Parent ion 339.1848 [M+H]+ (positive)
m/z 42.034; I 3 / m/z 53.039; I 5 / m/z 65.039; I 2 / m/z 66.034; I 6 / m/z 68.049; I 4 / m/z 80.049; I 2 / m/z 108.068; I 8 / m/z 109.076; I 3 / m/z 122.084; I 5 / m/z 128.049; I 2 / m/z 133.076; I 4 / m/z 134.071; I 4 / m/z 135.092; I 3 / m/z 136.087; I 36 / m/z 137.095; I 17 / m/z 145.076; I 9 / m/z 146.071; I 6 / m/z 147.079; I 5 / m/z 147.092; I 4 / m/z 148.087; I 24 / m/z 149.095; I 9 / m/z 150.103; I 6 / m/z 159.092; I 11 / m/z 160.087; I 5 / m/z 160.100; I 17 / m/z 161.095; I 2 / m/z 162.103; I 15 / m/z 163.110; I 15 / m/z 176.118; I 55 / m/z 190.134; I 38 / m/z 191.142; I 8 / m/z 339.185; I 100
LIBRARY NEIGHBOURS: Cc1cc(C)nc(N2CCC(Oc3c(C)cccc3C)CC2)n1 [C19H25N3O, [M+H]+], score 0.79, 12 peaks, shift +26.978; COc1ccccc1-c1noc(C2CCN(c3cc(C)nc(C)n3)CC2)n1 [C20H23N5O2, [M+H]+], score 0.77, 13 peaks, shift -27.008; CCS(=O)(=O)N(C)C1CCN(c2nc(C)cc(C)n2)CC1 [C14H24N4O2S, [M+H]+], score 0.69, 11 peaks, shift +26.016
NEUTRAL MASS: 338.1776
CANDIDATE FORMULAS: C16H26N4O2S (-0.4 ppm), C17H32Cl2O2 (-1.2 ppm), C14H28FN2O4P (+1.3 ppm), C11H27ClN8S (+2.2 ppm), C17H27N2O3P (+4.7 ppm); 17 CHNOPSFCl formulas within 5 ppm
FORMULA: C16H26N4O2S
FRAGMENTS: 190.134 C11H16N3+, 176.118 C10H14N3+, 136.087 C7H10N3+
RDBE: 6
SMILES: Cc1ncnc(N2CCC(S(=O)(=O)N3CCCCC3)CC2)c1C
INSTRUMENT: Orbitrap ID-X, MSn scans merged into one pseudo-MS2
COLLISION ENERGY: merged NCE 20/40/45/60
